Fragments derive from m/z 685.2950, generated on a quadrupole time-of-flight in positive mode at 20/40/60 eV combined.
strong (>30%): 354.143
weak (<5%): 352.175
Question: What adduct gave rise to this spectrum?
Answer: [2M+Na]+
Question: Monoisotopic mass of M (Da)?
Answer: 331.1532
Question: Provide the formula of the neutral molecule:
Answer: C17H21N3O4
Question: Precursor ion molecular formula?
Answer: C34H42N6NaO8+
Question: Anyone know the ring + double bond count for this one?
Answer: 9
